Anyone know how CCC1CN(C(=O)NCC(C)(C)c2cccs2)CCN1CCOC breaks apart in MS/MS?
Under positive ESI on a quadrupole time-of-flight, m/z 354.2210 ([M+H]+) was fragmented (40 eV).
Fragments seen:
x = np.array([70.0657, 98.0969, 102.0918, 113.0707, 130.1231, 139.0578, 141.1026, 141.1391, 157.0979, 167.1181, 173.1651, 199.1446])
RelativeIntensity = np.array([7, 11, 46, 4, 4, 4, 9, 16, 4, 6, 100, 5])
assignment = ["C4H8N+", "C6H12N+", "C5H12NO+", "C5H9N2O+", "C7H16NO+", "C8H11S+", "C7H13N2O+", "C8H17N2+", "C7H13N2O2+", "C9H15N2O+", "C9H21N2O+", "C10H19N2O2+"]
Collision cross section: 184.5
